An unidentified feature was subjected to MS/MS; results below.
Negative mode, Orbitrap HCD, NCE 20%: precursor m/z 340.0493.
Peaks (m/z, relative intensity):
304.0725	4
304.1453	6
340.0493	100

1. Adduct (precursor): [M-H]-
2. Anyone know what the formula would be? C17H12ClN3O3
3. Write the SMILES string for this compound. O=C(Nc1ccc(NC(=O)c2ccco2)c(Cl)c1)c1cccnc1
